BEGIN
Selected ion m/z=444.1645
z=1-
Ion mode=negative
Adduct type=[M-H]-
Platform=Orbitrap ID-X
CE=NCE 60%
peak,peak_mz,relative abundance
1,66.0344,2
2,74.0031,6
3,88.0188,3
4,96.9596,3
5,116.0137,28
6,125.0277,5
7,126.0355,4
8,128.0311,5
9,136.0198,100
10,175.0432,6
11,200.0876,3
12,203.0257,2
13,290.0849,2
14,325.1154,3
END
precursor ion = C22H21F3N5O2-
formula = C22H22F3N5O2
smiles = CCc1c(C(=O)N(CC)CC(=O)Nc2c(F)cccc2F)nnn1Cc1ccc(F)cc1
